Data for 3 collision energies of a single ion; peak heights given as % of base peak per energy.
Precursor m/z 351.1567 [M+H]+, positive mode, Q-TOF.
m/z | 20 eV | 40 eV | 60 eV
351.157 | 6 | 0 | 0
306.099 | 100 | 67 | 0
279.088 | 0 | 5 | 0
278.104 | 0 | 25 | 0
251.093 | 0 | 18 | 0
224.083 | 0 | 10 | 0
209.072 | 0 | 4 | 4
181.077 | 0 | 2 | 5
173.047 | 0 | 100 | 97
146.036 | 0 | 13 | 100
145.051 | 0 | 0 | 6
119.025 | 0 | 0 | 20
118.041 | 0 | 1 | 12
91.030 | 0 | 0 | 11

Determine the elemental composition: C18H18N6O2. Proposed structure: CCNC(=O)c1ccc(C)c(NC(=O)c2ccc(-n3cncn3)nc2)c1. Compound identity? N-[5-(ethylcarbamoyl)-2-methylphenyl]-6-(1H-1,2,4-triazol-1-yl)pyridine-3-carboxamide.
